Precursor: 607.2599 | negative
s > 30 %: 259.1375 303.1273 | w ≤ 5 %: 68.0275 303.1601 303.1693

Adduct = [2M-H]-
Formula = C15H17FN4O2
Smiles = O=C(O)C(c1ccc(F)cc1)N1CCCC(n2cncn2)C1
Name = 2-(4-fluorophenyl)-2-[3-(1H-1,2,4-triazol-1-yl)piperidin-1-yl]acetic acid
Instrument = Bruker timsTOF Pro 2
Collision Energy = 20 eV
Ccs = 240.0
